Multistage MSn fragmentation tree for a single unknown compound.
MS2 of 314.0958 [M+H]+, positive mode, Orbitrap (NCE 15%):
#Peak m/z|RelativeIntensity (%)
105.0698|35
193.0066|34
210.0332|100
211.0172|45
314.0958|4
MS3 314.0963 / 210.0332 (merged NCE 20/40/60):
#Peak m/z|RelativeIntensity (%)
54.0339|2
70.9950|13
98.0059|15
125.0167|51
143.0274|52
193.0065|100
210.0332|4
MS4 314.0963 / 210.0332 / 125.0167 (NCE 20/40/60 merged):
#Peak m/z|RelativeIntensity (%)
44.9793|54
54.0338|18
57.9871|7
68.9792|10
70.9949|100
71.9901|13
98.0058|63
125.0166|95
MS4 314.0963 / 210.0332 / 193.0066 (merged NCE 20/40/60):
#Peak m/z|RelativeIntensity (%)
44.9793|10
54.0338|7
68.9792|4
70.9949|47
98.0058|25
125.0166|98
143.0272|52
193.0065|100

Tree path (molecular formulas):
C16H16N3O2S+, minus C8H8 gives C8H8N3O2S+, minus C3H3NO2 gives C5H5N2S+
C16H16N3O2S+, minus C8H8 gives C8H8N3O2S+, minus H3N gives C8H5N2O2S+
{"formula": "C16H15N3O2S", "smiles": "Cc1csc2ncc(C(=O)NC(C)c3ccccc3)c(=O)n12", "name": "3-methyl-5-oxo-N-(1-phenylethyl)-5H-thiazolo[3,2-a]pyrimidine-6-carboxamide"}
